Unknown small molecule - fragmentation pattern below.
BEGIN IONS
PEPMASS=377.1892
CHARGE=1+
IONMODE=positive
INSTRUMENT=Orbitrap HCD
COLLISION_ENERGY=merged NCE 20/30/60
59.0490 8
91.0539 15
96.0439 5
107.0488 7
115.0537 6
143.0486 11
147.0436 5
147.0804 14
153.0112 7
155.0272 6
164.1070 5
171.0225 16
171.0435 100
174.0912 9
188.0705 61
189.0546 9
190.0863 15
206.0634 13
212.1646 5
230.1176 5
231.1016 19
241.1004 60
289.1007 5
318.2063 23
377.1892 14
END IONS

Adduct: [M+H]+
Fragments: 318.2063 C19H28NO3+; 241.1004 C11H17N2O2S+; 231.1016 C14H15O3+; 171.0225 C6H7N2O2S+; 91.0539 C7H7+
Formula: C20H28N2O3S
Smiles: CCCCCOC(=O)C1=C(C)NC(=S)NC1c1ccccc1OCCC
Name: pentyl 6-methyl-4-[2-(propyloxy)phenyl]-2-thioxo-1,2,3,4-tetrahydropyrimidine-5-carboxylate
